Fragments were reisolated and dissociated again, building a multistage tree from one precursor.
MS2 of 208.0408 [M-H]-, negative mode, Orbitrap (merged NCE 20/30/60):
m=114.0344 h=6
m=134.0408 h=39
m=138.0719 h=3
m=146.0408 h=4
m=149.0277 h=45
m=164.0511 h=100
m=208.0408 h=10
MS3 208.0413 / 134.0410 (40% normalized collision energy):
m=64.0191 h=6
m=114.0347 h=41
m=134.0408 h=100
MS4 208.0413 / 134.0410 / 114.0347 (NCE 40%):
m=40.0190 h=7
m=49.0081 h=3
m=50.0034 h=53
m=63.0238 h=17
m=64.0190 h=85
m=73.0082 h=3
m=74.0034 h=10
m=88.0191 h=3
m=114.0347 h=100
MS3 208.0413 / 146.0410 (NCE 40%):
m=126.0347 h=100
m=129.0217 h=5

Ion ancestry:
C10H7FNO3-, minus C2H2O3 gives C8H5FN-, minus FH gives C8H4N-
C10H7FNO3-, minus CH2O3 gives C9H5FN-
Formula: C10H8FNO3
Smiles: O=C(O)CN1C(=O)Cc2cc(F)ccc21
